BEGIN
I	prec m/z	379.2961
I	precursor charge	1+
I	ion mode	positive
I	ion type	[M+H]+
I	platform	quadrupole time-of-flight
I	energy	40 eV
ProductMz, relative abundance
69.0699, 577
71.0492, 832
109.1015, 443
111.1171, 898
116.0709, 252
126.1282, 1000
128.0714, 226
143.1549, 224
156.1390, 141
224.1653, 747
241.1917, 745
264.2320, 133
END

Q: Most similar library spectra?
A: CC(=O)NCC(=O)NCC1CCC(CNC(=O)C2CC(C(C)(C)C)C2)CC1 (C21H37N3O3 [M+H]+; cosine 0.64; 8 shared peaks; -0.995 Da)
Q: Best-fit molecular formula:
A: C22H38N2O3
Q: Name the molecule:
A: N-{[(1r,4r)-4-({[(1s,4r)-4-ethylcyclohexyl]formamido}methyl)cyclohexyl]methyl}oxolane-2-carboxamide
Q: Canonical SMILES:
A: CCC1CCC(C(=O)NCC2CCC(CNC(=O)C3CCCO3)CC2)CC1
